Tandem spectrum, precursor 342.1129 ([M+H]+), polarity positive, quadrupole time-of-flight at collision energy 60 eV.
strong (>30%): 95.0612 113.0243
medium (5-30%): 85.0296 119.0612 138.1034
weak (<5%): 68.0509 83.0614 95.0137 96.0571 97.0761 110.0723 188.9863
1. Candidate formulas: C14H17ClFN5O2 (+0.4 ppm), C14H19N3O5S (+3.2 ppm), C16H17F2NO5 (-5.4 ppm), C19H19NO3S (-8.6 ppm); 73 CHNOPSFCl formulas within 10 ppm
2. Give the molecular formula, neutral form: C14H19N3O5S
3. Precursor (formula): C14H20N3O5S+
4. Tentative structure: C(=O)(OC)c1ccc(S(=O)(=O)N(Cc2cnn(C)c2)C(C)C)o1
5. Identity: methyl 5-{[(1-methyl-1H-pyrazol-4-yl)methyl](propan-2-yl)sulfamoyl}furan-2-carboxylate
